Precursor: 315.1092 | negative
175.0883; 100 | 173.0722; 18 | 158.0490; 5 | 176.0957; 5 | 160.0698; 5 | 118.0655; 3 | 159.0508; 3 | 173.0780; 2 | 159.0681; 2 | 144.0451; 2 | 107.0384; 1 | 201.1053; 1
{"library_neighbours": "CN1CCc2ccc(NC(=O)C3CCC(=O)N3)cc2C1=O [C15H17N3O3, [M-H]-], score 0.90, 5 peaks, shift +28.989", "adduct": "[M-H]-", "candidate_formulas": "C15H16N4O4 (-2.1 ppm), C8H22ClN6O3P (-4.7 ppm), C15H21FO4S (+6.4 ppm); 53 CHNOPSFCl formulas within 10 ppm", "formula": "C15H16N4O4", "smiles": "C(=O)(CN1CC(=O)NC1=O)Nc1ccc2c(c1)C(=O)N(C)CC2", "instrument": "Bruker timsTOF Pro 2", "collision_energy": "60 eV", "ccs": "182.9"}
